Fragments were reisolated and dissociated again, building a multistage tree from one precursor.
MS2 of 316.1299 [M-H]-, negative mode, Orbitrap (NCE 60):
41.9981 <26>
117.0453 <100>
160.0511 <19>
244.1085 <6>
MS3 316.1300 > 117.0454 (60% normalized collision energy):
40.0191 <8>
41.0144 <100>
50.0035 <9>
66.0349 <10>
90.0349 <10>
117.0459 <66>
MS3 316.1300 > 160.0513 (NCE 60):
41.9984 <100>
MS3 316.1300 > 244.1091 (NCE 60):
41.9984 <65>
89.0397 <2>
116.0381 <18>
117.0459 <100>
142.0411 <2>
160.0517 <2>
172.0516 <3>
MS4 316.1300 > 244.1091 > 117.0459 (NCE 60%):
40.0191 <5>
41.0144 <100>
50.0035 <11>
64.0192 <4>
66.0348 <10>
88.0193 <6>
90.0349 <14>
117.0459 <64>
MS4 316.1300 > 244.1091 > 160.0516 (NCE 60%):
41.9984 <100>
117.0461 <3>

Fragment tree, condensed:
C16H18N3O4- -(C9H13NO4)-> C7H5N2-
C16H18N3O4- -(C8H12O3)-> C8H6N3O-
C16H18N3O4- -(C3H4O2)-> C13H14N3O2- -(C6H9NO2)-> C7H5N2-
C16H18N3O4- -(C3H4O2)-> C13H14N3O2- -(C5H8O)-> C8H6N3O-
{"formula": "C16H19N3O4", "smiles": "O=C(O)CCN(CC1CCCO1)C(=O)c1ccc2[nH]ncc2c1"}
